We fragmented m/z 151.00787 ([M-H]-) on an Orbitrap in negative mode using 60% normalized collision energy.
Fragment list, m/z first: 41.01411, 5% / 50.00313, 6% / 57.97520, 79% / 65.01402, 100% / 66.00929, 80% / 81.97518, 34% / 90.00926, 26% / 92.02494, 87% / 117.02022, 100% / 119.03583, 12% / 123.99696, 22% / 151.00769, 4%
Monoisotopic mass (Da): 152.0157. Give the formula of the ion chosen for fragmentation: C5H3N4S-. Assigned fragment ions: 119.03583 C5H3N4-, 117.02022 C5HN4-. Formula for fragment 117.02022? C5HN4-. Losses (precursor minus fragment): H2S (hydrogen sulfide) to 117.02022. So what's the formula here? C5H4N4S. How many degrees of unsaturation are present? 6. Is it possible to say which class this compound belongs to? Purines and purine derivatives. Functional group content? thiol; imidazole; pyrimidine. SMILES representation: Sc1ncnc2nc[nH]c12. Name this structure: mercaptopurine.
